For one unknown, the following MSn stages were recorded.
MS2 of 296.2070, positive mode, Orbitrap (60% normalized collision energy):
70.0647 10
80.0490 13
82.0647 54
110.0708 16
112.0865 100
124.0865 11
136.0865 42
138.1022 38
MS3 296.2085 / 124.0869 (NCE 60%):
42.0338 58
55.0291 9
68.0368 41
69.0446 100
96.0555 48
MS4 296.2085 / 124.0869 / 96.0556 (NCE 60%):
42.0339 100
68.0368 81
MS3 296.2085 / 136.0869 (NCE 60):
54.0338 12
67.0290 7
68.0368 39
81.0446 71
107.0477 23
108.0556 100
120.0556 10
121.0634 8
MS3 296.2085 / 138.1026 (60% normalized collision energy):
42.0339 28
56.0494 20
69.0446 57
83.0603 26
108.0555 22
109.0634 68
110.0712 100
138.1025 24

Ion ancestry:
C14H26N5O2+, minus C8H16N2O2 gives C6H10N3+, minus C2H4 gives C4H6N3+
C14H26N5O2+, minus C7H16N2O2 gives C7H10N3+
C14H26N5O2+, minus C7H14N2O2 gives C7H12N3+
adduct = [M+H]+
formula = C14H25N5O2
smiles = CCn1ccnc1N1CCN(CC(=O)NCCOC)CC1
